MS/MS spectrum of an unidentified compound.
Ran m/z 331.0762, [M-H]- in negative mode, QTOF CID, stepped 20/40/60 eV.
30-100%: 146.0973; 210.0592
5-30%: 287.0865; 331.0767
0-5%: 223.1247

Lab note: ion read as [M-H]-, so M = 331.0762 + 1.0073 = 332.0835 Da.
10 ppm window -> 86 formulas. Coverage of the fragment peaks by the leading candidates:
C15H14FN4O2P -1.1 ppm, 99%
C16H16N2O4S +1.2 ppm, 100%
C9H22ClN4O3PS -1.2 ppm, 100%
C13H17FN2O5S -2.2 ppm, 100%
Result: C16H16N2O4S (+1.2 ppm, RDBE 10). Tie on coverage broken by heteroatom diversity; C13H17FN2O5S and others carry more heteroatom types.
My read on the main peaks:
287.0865 C15H15N2O2S-, loss of carbon dioxide (CO2)
210.0592 C10H12NO2S-, loss of C6H3NO2
146.0973 C10H12N-, loss of C6H3NO4S
Each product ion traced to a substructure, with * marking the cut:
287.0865 *c1ccnc(S(=O)(=O)N2CC(C)(C)c3ccccc32)c1
210.0592 *S(=O)(=O)N1CC(C)(C)c2ccccc21
146.0973 *N1CC(C)(C)c2ccccc21
The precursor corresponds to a C16H16N2O4S species with structure CC1(C)CN(S(=O)(=O)c2cc(C(=O)O)ccn2)c2ccccc21.
